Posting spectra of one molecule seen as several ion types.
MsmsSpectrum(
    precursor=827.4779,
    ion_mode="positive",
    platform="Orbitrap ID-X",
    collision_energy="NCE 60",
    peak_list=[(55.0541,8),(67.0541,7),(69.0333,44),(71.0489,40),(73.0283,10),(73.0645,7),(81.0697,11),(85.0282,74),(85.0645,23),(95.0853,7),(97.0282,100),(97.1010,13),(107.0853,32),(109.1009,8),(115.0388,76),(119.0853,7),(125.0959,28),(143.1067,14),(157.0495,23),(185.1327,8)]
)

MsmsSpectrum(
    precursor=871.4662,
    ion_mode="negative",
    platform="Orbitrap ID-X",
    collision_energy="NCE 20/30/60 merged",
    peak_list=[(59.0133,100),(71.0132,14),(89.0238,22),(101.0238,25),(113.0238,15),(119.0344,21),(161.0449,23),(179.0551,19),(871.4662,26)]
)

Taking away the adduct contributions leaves 826.4706 from 827.4779 as [M+H]+, 826.4680 from 871.4662 as [M+HCOO]-.
Formula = C43H70O15
Fragments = from the [M+H]+ precursor, 115.0388 C5H7O3+; 97.0282 C5H5O2+; 85.0282 C4H5O2+; 71.0489 C4H7O+; 69.0333 C4H5O+
Class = Lipids and lipid-like molecules > Steroids and steroid derivatives > Steroidal glycosides
Smiles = C1(C(C)(C)O)CCC(C)(C2C(O)CC3(C)C4CC(OC5OC(CO)C(O)C(O)C5O)C5C(C)(C)C(OC6OCC(O)C(O)C6OC(C)=O)CCC56CC46CCC23C)O1
Name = Astragaloside II
